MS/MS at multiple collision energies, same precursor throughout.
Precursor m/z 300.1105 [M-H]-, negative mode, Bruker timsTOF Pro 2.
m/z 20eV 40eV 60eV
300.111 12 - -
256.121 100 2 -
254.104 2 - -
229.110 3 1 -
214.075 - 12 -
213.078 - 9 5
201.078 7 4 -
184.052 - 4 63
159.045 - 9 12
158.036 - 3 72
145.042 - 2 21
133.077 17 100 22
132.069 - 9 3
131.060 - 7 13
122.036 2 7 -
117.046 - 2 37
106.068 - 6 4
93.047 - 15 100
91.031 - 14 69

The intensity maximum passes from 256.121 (C13H14N5O-) at low energy to 93.047 (C5H5N2-) at high energy.
{"fragments": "256.121 C13H14N5O-; 214.075 C10H8N5O-; 145.042 C8H5N2O-; 133.077 C8H9N2-; 117.046 C7H5N2-; 93.047 C5H5N2-; 91.031 C5H3N2-", "formula": "C14H15N5O3", "smiles": "O=C(O)Cn1cc(NC(=O)c2ccc(NC3CC3)nc2)cn1"}
